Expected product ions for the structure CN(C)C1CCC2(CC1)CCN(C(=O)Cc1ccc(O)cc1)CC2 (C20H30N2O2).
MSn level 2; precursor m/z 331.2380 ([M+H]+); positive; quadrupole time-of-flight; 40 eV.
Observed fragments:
strong (>30%): 152.1440 107.0496 286.1806
medium (5-30%): 110.0968 136.0761 81.0700 123.1172 93.0705 331.2381 70.0653 135.1173
weak (<5%): 79.0544 77.0385 109.1016 152.0708 107.0862
Ion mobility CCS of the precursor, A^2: 183.0
